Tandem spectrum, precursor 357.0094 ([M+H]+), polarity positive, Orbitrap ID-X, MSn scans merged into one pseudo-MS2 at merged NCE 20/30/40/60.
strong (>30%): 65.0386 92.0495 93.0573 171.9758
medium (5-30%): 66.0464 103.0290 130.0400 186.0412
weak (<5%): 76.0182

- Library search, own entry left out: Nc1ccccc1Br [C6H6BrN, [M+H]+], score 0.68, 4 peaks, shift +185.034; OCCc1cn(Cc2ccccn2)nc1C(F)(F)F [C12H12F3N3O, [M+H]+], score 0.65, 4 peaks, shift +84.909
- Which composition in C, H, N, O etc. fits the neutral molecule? C14H9BrN6O
- So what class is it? Benzenoids > Benzene and substituted derivatives > N-phenylureas
- Give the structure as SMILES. N#Cc1ccc(NC(=O)Nc2ccccc2Br)c2n[nH]nc12
